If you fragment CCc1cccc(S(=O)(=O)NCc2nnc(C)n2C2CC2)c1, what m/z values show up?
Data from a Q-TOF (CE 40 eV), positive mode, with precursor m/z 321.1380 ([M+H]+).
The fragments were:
136.0874 <100> <C7H10N3+>
105.0704 <87> <C8H9+>
96.0563 <22> <C4H6N3+>
124.0876 <16> <C6H10N3+>
103.0549 <14> <C8H7+>
79.0549 <13> <C6H7+>
151.0983 <12> <C7H11N4+>
97.0640 <9>
111.0672 <9> <C4H7N4+>
77.0393 <9> <C6H5+>
169.0328 <8> <C8H9O2S+>
84.0560 <8> <C3H6N3+>
CCS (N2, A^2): 176.9
